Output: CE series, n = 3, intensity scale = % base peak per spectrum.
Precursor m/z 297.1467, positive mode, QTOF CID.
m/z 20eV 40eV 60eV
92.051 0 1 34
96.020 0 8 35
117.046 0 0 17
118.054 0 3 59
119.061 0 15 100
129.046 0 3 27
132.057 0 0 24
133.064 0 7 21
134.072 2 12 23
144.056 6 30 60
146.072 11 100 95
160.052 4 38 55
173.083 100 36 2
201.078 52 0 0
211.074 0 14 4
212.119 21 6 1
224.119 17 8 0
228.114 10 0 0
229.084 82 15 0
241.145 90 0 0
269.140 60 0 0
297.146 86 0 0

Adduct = [M+H]+
Fragments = 229.084 C10H9N6O+, 212.119 C13H14N3+, 211.074 C10H7N6+, 160.052 C8H6N3O+, 146.072 C8H8N3+, 144.056 C8H6N3+, 134.072 C7H8N3+, 132.057 C7H6N3+
Formula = C15H16N6O
Smiles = O=C(Nc1nc2ccccc2n1C1CCCC1)c1c[nH]nn1
Name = N-(1-cyclopentyl-1H-1,3-benzodiazol-2-yl)-1H-1,2,3-triazole-4-carboxamide
